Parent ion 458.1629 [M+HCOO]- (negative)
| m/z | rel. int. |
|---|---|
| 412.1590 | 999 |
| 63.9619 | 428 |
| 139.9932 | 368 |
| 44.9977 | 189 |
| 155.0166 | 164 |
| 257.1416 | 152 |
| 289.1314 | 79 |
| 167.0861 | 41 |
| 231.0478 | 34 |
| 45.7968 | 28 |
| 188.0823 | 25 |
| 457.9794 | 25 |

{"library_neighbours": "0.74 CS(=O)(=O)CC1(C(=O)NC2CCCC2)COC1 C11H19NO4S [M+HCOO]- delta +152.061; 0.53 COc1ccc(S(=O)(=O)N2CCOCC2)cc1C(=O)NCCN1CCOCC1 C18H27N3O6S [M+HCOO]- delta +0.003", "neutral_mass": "413.1661", "candidate_formulas": "C21H29F2NOS2 (-2.8 ppm), C23H27NO4S (-3.3 ppm), C16H27ClF3N5S (+4.6 ppm), C14H26F6N3O2P (-4.8 ppm); 58 CHNOPSFCl formulas within 5 ppm", "formula": "C23H27NO4S", "precursor_ion": "C24H28NO6S-", "fragments": "412.1590 C23H26NO4S-; 231.0478 C13H11O2S-; 155.0166 C7H7O2S-; 139.9932 C6H4O2S-; 63.9619 O2S-", "smiles": "CC1(CNC(=O)c2cccc(S(=O)(=O)Cc3ccccc3)c2)CCOC1C1CC1", "instrument": "Orbitrap ID-X", "collision_energy": "NCE 15/20/60 merged"}
